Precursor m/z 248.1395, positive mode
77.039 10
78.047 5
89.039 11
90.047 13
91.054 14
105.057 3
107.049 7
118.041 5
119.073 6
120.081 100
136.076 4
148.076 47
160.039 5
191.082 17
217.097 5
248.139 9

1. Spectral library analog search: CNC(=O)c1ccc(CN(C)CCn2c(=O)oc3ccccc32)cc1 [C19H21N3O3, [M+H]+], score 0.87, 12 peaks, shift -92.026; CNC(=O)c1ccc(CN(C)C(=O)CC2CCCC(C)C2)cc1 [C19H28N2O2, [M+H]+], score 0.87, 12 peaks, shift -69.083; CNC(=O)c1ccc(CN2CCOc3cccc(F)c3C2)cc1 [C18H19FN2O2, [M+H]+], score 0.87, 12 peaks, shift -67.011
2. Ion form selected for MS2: [M+H]+
3. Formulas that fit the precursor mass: C13H17N3O2 (+0.6 ppm), C8H18ClN7 (+4.1 ppm), C8H17F4N3O (+5.9 ppm), C11H22NO3P (-6.1 ppm), C12H22ClNO2 (-6.8 ppm); 6 CHNOPSFCl formulas within 10 ppm
4. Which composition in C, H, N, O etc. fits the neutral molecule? C13H17N3O2
5. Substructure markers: 91.054 = benzyl/tropylium, 77.039 = phenyl
6. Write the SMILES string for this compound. N(CC=C)C(=O)NCc1ccc(C(=O)NC)cc1
7. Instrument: Bruker timsTOF Pro 2
8. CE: 20/40/60 eV combined
9. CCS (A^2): 162.8
